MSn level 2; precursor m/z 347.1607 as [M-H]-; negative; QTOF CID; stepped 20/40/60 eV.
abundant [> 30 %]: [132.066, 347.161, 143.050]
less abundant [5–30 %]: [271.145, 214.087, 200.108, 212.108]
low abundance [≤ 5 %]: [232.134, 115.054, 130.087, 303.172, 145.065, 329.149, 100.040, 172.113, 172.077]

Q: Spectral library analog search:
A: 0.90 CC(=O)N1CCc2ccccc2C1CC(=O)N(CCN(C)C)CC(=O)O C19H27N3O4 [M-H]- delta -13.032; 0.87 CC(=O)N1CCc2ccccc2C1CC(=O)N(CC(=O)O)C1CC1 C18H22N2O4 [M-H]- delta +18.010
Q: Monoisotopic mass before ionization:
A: 348.1685
Q: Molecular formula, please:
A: C18H24N2O5
Q: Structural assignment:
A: COCCN(CC(=O)O)C(=O)CC1c2ccccc2CCN1C(C)=O
